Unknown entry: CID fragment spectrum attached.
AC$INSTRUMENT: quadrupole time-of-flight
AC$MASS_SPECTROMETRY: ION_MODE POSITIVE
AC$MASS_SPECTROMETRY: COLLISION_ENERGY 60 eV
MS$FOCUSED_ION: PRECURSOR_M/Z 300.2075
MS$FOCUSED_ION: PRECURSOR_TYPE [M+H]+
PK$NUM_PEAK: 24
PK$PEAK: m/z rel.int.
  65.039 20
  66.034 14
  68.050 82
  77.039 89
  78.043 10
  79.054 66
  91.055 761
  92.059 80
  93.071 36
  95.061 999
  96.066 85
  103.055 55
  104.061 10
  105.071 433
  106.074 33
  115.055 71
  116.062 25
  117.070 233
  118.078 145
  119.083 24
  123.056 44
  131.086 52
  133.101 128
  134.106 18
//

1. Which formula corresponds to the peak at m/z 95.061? C5H7N2+
2. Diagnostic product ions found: 91.055 = benzyl/tropylium; 77.039 = phenyl
3. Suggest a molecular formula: C18H25N3O
4. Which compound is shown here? 2-(1-methyl-1H-pyrazol-4-yl)-N-{3-[4-(propan-2-yl)phenyl]propyl}acetamide
5. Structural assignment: CC(C)c1ccc(CCCNC(=O)Cc2cnn(C)c2)cc1
